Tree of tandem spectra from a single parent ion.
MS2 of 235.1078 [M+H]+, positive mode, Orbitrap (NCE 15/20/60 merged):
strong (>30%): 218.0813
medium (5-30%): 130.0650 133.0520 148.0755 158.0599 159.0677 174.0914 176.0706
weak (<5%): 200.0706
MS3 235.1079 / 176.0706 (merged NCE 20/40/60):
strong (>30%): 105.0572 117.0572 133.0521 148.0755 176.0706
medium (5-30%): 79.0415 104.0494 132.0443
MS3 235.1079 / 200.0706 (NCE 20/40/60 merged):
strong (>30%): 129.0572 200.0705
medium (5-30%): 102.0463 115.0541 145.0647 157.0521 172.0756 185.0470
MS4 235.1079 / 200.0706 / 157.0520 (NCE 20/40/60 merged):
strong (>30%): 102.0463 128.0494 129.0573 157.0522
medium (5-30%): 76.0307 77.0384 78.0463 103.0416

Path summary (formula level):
C12H15N2O3+, minus C2H5NO gives C10H10NO2+
C12H15N2O3+, minus H5NO gives C12H10NO2+, minus C2H3O gives C10H7NO+
State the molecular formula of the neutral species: C12H14N2O3
Superclass/class: Indoles and derivatives
Assigned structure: COc1ccc2[nH]cc(CC(N)C(=O)O)c2c1
Which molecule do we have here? 5-Methoxy-dl-tryptophan
